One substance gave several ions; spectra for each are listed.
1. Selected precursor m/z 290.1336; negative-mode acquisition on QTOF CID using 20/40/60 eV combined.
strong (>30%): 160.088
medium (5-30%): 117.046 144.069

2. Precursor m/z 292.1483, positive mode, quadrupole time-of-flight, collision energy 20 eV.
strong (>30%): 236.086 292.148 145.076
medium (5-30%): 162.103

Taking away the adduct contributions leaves 291.1409 from 290.1336 as [M-H]-, 291.1410 from 292.1483 as [M+H]+.
1. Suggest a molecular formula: C15H21N3OS
2. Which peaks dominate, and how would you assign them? from the [M-H]- precursor, 160.088 C9H10N3-, 144.069 C9H8N2-, 117.046 C7H5N2-
3. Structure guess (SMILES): c1cccc2nc(C(C)NC(=O)CSC(C)(C)C)[nH]c12
